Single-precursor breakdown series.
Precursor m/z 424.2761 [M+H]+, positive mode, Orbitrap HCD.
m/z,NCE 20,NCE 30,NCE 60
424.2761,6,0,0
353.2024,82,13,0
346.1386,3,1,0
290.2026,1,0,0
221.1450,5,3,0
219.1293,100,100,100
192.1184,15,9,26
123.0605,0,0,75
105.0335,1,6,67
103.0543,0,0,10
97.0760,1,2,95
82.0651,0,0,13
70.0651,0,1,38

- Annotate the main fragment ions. 353.2024 C22H26FN2O+; 219.1293 C13H16FN2+; 192.1184 C12H15FN+; 123.0605 C8H8F+; 105.0335 C7H5O+; 103.0543 C8H7+; 97.0760 C5H9N2+; 82.0651 C5H8N+
- State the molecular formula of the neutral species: C26H34FN3O
- Give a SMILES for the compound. CC(CN1CCN(CC(c2ccc(F)cc2)N2CCCC2)CC1)C(=O)c1ccccc1
- Annotated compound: 3-{4-[2-(4-fluorophenyl)-2-(1-pyrrolidinyl)ethyl]-1-piperazinyl}-2-methyl-1-phenyl-1-propanone
